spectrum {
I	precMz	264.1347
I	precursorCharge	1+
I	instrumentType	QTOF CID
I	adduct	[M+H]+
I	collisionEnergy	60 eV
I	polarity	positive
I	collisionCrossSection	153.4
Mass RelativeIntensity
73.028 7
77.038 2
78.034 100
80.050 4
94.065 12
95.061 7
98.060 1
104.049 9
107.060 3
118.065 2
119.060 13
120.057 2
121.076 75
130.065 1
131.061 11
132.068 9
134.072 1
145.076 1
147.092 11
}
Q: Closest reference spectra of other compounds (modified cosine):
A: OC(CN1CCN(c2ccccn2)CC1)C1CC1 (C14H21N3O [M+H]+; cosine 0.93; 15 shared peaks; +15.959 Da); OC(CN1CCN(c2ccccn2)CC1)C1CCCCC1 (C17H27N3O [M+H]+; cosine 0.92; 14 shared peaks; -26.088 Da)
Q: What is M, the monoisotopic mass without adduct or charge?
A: 263.1270
Q: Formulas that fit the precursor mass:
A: C13H17N3O3 (+1.6 ppm), C11H22NO4P (-4.6 ppm), C8H18ClN7O (+4.9 ppm), C7H18N7O2P (+5.6 ppm); 11 CHNOPSFCl formulas within 10 ppm
Q: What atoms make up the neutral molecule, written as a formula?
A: C13H17N3O3
Q: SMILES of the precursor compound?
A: C1CN(c2ccccn2)CCN1C(=O)CCC(=O)O
